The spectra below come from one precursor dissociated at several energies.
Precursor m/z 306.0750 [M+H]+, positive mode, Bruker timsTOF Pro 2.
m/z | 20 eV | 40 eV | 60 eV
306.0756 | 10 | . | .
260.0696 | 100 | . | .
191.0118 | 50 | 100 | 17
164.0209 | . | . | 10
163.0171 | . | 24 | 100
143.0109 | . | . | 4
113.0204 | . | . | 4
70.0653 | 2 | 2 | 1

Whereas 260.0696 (C12H10F4NO+) is the most intense fragment under gentle conditions, 163.0171 (C7H3F4+) prevails under harsh ones.
{"fragments": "260.0696 C12H10F4NO+, 191.0118 C8H3F4O+, 163.0171 C7H3F4+", "formula": "C13H11F4NO3", "name": "1-[3-fluoro-5-(trifluoromethyl)benzoyl]pyrrolidine-2-carboxylic acid", "smiles": "O=C(O)C1CCCN1C(=O)c1cc(F)cc(C(F)(F)F)c1"}
